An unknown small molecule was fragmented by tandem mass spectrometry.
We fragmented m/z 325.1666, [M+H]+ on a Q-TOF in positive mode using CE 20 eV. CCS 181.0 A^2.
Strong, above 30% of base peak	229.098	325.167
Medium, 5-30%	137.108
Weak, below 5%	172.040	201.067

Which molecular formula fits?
C18H20N4O2
Structure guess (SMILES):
Cc1cc(C)n(CCCNC(=O)c2cc3ccccc3c(=O)[nH]2)n1
Q: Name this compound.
N-[3-(3,5-dimethyl-1H-pyrazol-1-yl)propyl]-1-oxo-1,2-dihydroisoquinoline-3-carboxamide
